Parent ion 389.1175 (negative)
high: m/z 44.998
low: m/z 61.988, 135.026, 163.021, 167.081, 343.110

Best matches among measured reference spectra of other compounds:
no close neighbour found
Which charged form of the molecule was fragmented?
[M+HCOO]-
Neutral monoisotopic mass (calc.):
344.1195
Formula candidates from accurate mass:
C18H20N2O3S (-0.5 ppm), C12H19F3N2O6 (-0.7 ppm), C14H23ClF2O5 (-2.6 ppm), C11H17FN8O2S (+4.0 ppm); 39 CHNOPSFCl formulas within 5 ppm
From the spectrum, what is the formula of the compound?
C18H20N2O3S
Which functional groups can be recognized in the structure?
amide, furan, thiophene
Best-matching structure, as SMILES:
Cc1noc(C)c1CCC(=O)NCC(c1ccsc1)c1ccco1
Which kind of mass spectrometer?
Orbitrap ID-X
CE:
NCE 15/20/60 merged
